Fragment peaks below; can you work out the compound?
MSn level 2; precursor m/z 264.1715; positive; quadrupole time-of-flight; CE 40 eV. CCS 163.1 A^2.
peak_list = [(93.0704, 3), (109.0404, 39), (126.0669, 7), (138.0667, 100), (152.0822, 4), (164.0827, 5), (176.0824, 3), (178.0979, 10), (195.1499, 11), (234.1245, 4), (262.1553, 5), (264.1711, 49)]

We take [M+H]+, so the intact neutral weighs 264.1715 - 1.0073 = 263.1642 Da.
The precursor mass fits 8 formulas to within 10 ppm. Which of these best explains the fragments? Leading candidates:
C12H26NO3P -3.1 ppm, 19%
C14H21N3O2 +3.2 ppm, 100%
C13H26ClNO2 -3.7 ppm, 7%
C9H22ClN7 +6.5 ppm, 89%
C7H18FN9O +9.1 ppm, 25%
Second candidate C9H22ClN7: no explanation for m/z 126.0669. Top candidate C14H21N3O2: C5H8N3O+.
C14H21N3O2 (+3.2 ppm, RDBE 6) gives the best fit to the product ions.
Major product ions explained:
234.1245 C12H16N3O2+, loss of C2H6
178.0979 C9H12N3O+, loss of C5H10O
164.0827 C8H10N3O+, loss of C6H12O
152.0822 C7H10N3O+, loss of C7H12O
138.0667 C6H8N3O+, loss of C8H14O
126.0669 C5H8N3O+, loss of C9H14O
109.0404 C5H5N2O+, loss of C9H17NO
Fragment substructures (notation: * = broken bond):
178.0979 *C1CCN(c2nccc(OC)n2)C1
126.0669 *N(*)c1nccc(OC)n1
109.0404 *c1nccc(OC)n1
Assigned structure COc1ccnc(N2CCC(C3CCOCC3)C2)n1; molecular formula C14H21N3O2.
